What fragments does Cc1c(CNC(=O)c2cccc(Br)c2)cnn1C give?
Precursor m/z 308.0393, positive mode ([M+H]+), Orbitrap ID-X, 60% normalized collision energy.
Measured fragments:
M 5-30%: 56.049, 97.075, 182.943
S >30%: 109.075
